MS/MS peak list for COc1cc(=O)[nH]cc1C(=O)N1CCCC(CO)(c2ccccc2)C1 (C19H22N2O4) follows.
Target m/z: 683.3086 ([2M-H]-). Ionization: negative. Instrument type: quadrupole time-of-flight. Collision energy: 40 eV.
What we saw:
94.0303, 5
124.0398, 2
311.1409, 55
341.1502, 100
Collision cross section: 266.3
